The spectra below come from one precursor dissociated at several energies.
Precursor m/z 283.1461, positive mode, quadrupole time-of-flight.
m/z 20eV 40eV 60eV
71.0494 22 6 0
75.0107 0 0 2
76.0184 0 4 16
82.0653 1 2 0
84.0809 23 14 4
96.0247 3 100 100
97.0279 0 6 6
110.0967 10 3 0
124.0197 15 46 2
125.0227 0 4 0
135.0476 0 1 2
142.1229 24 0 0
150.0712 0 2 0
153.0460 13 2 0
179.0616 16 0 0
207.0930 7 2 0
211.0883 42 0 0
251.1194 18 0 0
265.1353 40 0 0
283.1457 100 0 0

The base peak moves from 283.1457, C14H20FN2O3+, at the lowest energy to 96.0247, C5H3FN+, at the highest.
Adduct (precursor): [M+H]+
Major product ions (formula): 265.1353 C14H18FN2O2+, 251.1194 C13H16FN2O2+, 211.0883 C10H12FN2O2+, 179.0616 C9H8FN2O+, 153.0460 C7H6FN2O+, 142.1229 C8H16NO+, 124.0197 C6H3FNO+, 96.0247 C5H3FN+
Suggest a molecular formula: C14H19FN2O3
Resolved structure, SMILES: c1(F)ccc(C(=O)N2CC(COC)OC(C)(C)C2)nc1
